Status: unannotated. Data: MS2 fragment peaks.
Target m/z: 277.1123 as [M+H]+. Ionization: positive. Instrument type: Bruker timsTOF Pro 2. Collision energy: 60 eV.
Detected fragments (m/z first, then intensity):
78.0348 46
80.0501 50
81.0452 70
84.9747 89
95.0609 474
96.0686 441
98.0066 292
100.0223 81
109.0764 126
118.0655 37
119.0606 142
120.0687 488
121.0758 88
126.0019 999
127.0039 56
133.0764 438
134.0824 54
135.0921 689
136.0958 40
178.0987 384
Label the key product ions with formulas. 135.0921 C8H11N2+; 126.0019 C5H4NOS+; 120.0687 C7H8N2+. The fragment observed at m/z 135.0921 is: C8H11N2+. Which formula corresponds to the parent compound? C13H16N4OS. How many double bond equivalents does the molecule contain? 8. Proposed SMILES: Cc1cn2c(n1)CCC(NC(=O)c1csc(C)n1)C2.
